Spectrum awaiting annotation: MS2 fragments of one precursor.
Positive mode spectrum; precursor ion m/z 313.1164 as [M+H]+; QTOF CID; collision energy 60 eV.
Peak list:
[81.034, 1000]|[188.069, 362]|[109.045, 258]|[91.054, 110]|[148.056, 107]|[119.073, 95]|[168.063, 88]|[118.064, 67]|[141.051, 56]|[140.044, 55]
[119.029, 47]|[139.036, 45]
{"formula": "C15H15F3N2O2", "smiles": "O=C(CNc1cccc(CC(F)(F)F)c1)NCc1ccco1"}
